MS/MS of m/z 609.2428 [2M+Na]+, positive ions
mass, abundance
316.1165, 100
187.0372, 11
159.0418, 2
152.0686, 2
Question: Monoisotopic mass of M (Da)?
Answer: 293.1263
Question: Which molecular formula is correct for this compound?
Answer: C15H19NO5
Question: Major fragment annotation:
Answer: 316.1165 C15H19NNaO5+; 187.0372 C9H8NaO3+
Question: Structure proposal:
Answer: COc1ccc(C(NC(=O)C2CCCOC2)C(=O)O)cc1
Question: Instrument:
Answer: Bruker timsTOF Pro 2
Question: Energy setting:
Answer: stepped 20/40/60 eV
Question: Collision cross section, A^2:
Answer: 246.1
